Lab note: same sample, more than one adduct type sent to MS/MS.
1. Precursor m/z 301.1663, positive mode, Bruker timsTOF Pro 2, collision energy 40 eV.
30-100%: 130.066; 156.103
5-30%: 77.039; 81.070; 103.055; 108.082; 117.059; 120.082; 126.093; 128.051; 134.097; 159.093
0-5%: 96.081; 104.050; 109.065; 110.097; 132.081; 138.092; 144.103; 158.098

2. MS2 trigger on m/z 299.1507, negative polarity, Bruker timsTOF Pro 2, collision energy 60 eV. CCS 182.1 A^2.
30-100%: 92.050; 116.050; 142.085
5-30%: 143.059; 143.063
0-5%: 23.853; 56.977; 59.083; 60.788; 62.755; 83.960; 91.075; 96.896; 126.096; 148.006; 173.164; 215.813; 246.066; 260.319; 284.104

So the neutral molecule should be 300.1590 from 301.1663 as [M+H]+; 300.1580 from 299.1507 as [M-H]-.
Molecular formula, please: C16H20N4O2
Major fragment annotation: from the [M+H]+ precursor, 156.103 C8H14NO2+; 126.093 C7H12NO+; 120.082 C8H10N+; 81.070 C6H9+; 77.039 C6H5+
Which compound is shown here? 3-[(2R)-1-[(1-phenyl-1H-1,2,3-triazol-4-yl)methyl]pyrrolidin-2-yl]propanoic acid
Report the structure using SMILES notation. O=C(O)CCC1CCCN1Cc1cn(-c2ccccc2)nn1
